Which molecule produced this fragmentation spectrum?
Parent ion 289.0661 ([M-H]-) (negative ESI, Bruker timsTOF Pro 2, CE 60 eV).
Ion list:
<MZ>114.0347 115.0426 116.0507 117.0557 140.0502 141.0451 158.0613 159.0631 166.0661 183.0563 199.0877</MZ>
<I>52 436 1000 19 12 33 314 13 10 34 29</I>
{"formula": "C14H14N2O3S", "smiles": "O=C(NC1(C(=O)O)CCSC1)c1ccc2[nH]ccc2c1"}
